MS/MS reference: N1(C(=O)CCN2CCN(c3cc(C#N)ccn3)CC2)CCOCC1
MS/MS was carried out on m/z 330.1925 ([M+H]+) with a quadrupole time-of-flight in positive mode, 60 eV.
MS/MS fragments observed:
Product m/z          RA
-----------------------
     76.018           3
     82.065          10
     98.084           3
    103.029          64
    119.061          11
    120.056           7
    129.045           2
    130.041          11
    131.060           2
    132.056           5
    143.060           2
    144.056          20
    146.072          54
    155.061           3
    156.057           6
    157.064          14
    170.072           6
    171.071           5
    172.088         100
    186.091           4
CCS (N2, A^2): 188.4
